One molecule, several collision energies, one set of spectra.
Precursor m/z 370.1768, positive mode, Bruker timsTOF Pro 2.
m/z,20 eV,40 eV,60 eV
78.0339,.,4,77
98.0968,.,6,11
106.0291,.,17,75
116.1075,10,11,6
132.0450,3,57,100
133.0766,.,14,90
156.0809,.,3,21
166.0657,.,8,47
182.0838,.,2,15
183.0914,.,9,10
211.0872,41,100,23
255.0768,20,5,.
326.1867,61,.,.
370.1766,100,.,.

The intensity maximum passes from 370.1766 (C20H24N3O4+) at low energy to 132.0450 (C8H6NO+) at high energy.
Question: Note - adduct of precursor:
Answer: [M+H]+
Question: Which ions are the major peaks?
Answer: 326.1867 C19H24N3O2+, 255.0768 C14H11N2O3+, 211.0872 C13H11N2O+, 183.0914 C12H11N2+, 182.0838 C12H10N2+, 156.0809 C11H10N+, 133.0766 C8H9N2+, 132.0450 C8H6NO+
Question: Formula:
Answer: C20H23N3O4
Question: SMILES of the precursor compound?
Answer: n1cc(C(=O)Nc2ccccc2CN2CC(C)OC(C)C2)ccc1C(=O)O
Question: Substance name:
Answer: 5-({2-[(2,6-dimethylmorpholin-4-yl)methyl]phenyl}carbamoyl)pyridine-2-carboxylic acid
